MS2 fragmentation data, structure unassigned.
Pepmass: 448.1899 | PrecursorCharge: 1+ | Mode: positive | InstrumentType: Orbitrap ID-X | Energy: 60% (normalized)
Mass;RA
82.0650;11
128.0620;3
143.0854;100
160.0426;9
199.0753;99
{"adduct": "[M+H]+", "formula": "C22H29N3O5S", "smiles": "CCc1ccc(-c2ccc(C(=O)N(CC(=O)NC)CC3CCN(S(C)(=O)=O)C3)o2)cc1"}
